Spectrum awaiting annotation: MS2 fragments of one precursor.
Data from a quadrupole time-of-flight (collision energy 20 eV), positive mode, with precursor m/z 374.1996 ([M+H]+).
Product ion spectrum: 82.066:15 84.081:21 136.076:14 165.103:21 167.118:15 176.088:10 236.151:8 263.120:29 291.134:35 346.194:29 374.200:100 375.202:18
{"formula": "C19H24FN5O2", "smiles": "c1(C)c(C(=O)N2CCOC(c3ccccc3F)C2)nnn1C1CCNCC1"}
